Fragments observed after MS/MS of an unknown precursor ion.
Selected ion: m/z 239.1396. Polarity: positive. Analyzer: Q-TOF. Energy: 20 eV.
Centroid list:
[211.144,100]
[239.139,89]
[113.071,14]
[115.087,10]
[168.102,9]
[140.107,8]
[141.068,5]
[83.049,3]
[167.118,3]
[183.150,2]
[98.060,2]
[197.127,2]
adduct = [M+H-H2O]+
formula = C12H20N2O4
smiles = CC1C(=O)NCCN1C(=O)CC(C)(C)CC(=O)O
